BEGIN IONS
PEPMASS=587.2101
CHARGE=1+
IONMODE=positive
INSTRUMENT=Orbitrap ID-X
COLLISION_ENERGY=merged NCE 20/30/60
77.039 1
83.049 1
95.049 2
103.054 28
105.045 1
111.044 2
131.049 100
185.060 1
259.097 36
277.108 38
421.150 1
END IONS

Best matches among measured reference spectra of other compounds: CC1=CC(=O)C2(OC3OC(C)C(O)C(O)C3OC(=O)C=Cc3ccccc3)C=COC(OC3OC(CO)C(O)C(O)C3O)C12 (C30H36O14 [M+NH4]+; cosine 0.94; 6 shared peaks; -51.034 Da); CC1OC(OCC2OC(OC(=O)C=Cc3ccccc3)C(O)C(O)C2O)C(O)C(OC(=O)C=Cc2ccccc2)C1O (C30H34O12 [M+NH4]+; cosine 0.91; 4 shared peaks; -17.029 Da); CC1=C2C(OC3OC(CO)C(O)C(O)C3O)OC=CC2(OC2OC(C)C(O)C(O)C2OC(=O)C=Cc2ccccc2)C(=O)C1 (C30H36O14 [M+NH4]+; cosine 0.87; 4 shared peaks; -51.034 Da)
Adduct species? [M+H]+
Neutral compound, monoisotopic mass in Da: 586.2050
Candidate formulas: C30H33F2N2O6P (-2.7 ppm), C43H26N2O (-2.9 ppm), C22H29F3N10O4S (-3.0 ppm), C23H27F5N10OS (+3.1 ppm), C30H34O12 (-3.8 ppm); 353 CHNOPSFCl formulas within 5 ppm
So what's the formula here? C30H34O12
Q: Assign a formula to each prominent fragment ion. 277.108 C15H17O5+; 259.097 C15H15O4+; 131.049 C9H7O+
Loss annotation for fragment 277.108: C15H18O7
Structural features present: ester; alcohol; glycoside; benzene ring
In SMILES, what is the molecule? C(=CC(=O)OC1C(OCC2OC(OC(=O)C=Cc3ccccc3)C(O)C(O)C2O)OC(C)C(O)C1O)c1ccccc1
